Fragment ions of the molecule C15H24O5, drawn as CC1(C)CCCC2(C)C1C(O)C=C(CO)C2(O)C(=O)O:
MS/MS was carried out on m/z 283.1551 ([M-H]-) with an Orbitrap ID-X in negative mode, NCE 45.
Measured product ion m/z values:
Strong (30-100%): [188.1204; 191.1439; 203.1435; 221.1540]
Medium (5-30%): [177.1284; 187.1127; 203.1077; 204.1151; 205.1229; 206.1307; 207.1386; 219.1386; 220.1100; 283.1539]
Weak (0-5%): [44.9980; 151.1129]
